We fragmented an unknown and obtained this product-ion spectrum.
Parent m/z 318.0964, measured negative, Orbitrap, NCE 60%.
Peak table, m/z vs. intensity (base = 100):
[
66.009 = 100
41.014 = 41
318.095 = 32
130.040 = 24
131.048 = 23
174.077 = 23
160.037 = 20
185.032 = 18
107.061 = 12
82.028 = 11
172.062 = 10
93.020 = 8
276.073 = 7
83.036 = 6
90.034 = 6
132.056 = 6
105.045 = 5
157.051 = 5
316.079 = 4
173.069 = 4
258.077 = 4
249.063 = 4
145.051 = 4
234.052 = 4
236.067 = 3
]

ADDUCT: [M-H]-
NEUTRAL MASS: 319.1045
FRAGMENTS: 174.077 C8H8N5-, 131.048 C7H5N3-, 130.040 C7H4N3-
FORMULA: C15H12F3N5
GROUPS: aniline nitrogen, benzene ring, pyrimidine, trifluoromethyl
SMILES: FC(F)(F)c1cccc(Nc2c3c(nc4ncnn24)CCC3)c1
